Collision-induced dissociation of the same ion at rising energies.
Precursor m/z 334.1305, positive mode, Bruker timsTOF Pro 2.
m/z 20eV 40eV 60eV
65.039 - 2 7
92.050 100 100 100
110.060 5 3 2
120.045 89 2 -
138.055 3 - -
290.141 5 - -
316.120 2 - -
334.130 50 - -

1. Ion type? [M+H]+
2. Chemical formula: C18H15N5O2
3. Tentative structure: Cc1cccnc1-c1nc(-c2cccc(-n3c(C)c[nH]c3=O)c2)no1
4. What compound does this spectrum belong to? 5-methyl-1-{3-[5-(3-methylpyridin-2-yl)-1,2,4-oxadiazol-3-yl]phenyl}-2,3-dihydro-1H-imidazol-2-one
